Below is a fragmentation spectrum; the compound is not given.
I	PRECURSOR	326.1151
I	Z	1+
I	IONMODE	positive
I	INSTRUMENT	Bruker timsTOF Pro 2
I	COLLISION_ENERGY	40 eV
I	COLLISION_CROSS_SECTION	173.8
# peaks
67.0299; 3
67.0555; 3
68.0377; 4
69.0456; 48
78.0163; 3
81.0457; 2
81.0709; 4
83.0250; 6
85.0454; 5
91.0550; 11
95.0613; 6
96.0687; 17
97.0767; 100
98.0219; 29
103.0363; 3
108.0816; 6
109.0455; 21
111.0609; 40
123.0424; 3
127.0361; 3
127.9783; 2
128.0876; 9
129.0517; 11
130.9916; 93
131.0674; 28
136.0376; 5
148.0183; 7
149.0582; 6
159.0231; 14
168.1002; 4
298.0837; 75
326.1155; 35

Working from [M+H]+: M = 326.1151 - 1.0073 = 325.1078 Da.
Neutral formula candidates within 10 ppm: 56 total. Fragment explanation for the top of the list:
C10H12F5N7 +1.2 ppm, 99%
C12H18F3N3O2S +2.0 ppm, 100%
C9H17ClFN7O3 +3.9 ppm, 97%
The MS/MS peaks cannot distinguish C12H18F3N3O2S from C10H12F5N7. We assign C12H18F3N3O2S (+2.0 ppm error, RDBE 4).
Main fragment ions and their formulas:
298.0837 C10H15F3N3O2S+, loss of ethylene (C2H4)
159.0231 C5H7N2O2S+, loss of C7H12F3N
131.0674 C7H9F2+, loss of C5H10FN3O2S
130.9916 C3H3N2O2S+, loss of C9H16F3N
111.0609 C7H8F+, loss of C5H11F2N3O2S
98.0219 C2H3F3N+, loss of C10H16N2O2S
97.0767 C5H9N2+, loss of C7H10F3NO2S
96.0687 C5H8N2+, loss of C7H11F3NO2S
69.0456 C3H5N2+, loss of C9H14F3NO2S
Substructure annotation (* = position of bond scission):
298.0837 *n1cc(S(=O)(=O)NC(C2CCCC2)C(F)(F)F)cn1
159.0231 *S(=O)(=O)c1cnn(CC)c1
130.9916 *n1cc(S(*)(=O)=O)cn1
98.0219 *NC(*)C(F)(F)F
Identified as N-(1-cyclopentyl-2,2,2-trifluoroethyl)-1-ethyl-1H-pyrazole-4-sulfonamide (C12H18F3N3O2S); SMILES: CCn1cc(S(=O)(=O)NC(C2CCCC2)C(F)(F)F)cn1
Remember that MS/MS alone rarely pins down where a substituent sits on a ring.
